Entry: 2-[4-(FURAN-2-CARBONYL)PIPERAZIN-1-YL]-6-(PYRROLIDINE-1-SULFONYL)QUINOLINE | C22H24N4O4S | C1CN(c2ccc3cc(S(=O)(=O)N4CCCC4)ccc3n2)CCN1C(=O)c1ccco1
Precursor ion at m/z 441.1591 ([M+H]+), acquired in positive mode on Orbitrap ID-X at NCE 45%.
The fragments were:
# m/e;abundance
70.065;64
95.013;1000
138.055;901
144.068;176
164.070;111
169.076;77
170.084;46
171.092;56
187.086;55
212.118;81
228.113;69
304.112;146
306.124;162
307.131;54
322.119;169
324.134;65
373.132;49
398.117;63
423.148;87
441.159;147
